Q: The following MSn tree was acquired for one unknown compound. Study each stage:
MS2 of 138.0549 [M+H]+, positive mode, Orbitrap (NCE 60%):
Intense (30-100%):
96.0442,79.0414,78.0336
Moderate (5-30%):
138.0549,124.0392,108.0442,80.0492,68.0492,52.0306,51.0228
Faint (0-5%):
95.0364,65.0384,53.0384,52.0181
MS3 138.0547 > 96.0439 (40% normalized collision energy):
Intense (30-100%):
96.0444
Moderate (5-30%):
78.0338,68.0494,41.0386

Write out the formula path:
C7H8NO2+ -(C2H2O)-> C5H6NO+
formula	C7H7NO2
smiles	COC(=O)c1cccnc1
name	Methyl nicotinate
